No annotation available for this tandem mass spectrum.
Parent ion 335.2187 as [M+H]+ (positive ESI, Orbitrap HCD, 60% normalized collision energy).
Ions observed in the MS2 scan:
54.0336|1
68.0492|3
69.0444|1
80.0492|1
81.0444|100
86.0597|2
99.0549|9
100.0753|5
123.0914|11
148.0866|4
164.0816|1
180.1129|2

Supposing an [M+H]+ ion, M works out to 335.2187 - 1.0073 = 334.2114 Da.
Searched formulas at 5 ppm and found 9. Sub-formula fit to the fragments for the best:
C16H26N6O2 -0.9 ppm, 100%
C11H27ClN10 +1.7 ppm, 86%
C13H27FN6O3 -4.3 ppm, 95%
C16H26N6O2 accounts for the largest share of fragment intensity and is selected (-0.9 ppm, RDBE 7).
Working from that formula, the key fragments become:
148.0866 C8H10N3+, loss of C8H17N3O2
123.0914 C7H11N2+, loss of C9H16N4O2
100.0753 C5H10NO+, loss of C11H17N5O
81.0444 C4H5N2+, loss of C12H22N4O2
68.0492 C4H6N+, loss of C12H21N5O2
Annotated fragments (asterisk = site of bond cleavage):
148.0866 *CN(*)Cc1ccnn1C(C)C
123.0914 *Cc1ccnn1C(C)C
100.0753 *C1CC(OC)CN1*
81.0444 *Cc1ccnn1*
We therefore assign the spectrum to CCn1c(C2CC(OC)CN2Cc2ccnn2C(C)C)n[nH]c1=O, a compound of formula C16H26N6O2.
